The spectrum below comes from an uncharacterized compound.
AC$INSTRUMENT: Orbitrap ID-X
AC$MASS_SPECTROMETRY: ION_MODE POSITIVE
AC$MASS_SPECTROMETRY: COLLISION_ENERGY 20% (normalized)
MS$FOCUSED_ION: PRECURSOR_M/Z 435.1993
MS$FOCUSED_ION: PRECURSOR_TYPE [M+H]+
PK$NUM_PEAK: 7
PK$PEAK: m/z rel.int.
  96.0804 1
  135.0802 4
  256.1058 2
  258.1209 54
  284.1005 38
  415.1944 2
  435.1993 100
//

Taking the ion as [M+H]+, the neutral mass is 435.1993 - 1.0073 = 434.1920 Da.
Mass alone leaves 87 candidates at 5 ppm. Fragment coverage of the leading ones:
C17H26ClF3N8 -0.2 ppm, 100%
C25H24F2N4O +0.5 ppm, 100%
C22H25F3N4O2 -2.2 ppm, 100%
Coverage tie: C22H25F3N4O2 and C17H26ClF3N8. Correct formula C22H25F3N4O2, mass error -2.2 ppm, RDBE 11.
What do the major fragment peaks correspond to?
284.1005 C13H13F3N3O+, loss of C9H13NO
258.1209 C12H15F3N3+, loss of C10H11NO2
135.0802 C9H11O+, loss of C13H15F3N4O
Suggested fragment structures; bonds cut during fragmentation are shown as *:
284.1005 *C(=O)N1CCC2CN(c3ccc(C(F)(F)F)cn3)CC21
258.1209 *N1CCC2CN(c3ccc(C(F)(F)F)cn3)CC21
135.0802 *CCc1ccc(OC)cc1
Hence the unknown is C12CCN(C(=O)NCCc3ccc(OC)cc3)C1CN(c1ccc(C(F)(F)F)cn1)C2, corresponding to C22H25F3N4O2.
Stereochemistry: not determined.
